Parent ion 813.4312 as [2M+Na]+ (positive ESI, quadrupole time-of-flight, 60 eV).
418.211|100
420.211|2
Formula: C23H29N3O3
